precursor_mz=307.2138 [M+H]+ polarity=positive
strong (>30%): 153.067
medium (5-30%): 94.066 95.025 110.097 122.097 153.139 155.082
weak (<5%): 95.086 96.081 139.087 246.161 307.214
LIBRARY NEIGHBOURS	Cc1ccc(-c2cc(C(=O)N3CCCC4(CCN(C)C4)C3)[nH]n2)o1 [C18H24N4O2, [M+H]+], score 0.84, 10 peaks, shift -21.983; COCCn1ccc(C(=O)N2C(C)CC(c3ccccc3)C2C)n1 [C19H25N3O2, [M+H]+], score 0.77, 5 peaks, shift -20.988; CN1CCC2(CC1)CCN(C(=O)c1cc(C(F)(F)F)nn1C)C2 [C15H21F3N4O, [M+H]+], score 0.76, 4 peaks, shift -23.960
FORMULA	C16H26N4O2
PRECURSOR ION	C16H27N4O2+
SMILES	COCCn1ccc(C(=O)N2CCCC3(CCN(C)C3)C2)n1
INSTRUMENT	Bruker timsTOF Pro 2
COLLISION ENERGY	40 eV
CCS	177.0
